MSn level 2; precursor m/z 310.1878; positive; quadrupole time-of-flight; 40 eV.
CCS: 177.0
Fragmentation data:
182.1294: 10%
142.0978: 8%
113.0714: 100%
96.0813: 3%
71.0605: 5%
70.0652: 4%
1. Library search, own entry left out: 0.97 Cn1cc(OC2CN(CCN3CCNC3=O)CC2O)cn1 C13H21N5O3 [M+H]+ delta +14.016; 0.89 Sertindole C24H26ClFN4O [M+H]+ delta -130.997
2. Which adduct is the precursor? [M+H]+
3. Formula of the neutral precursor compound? C14H23N5O3
4. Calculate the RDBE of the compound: 6
5. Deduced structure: c1nn(CC)cc1OC1CN(CCN2CCNC2=O)CC1O
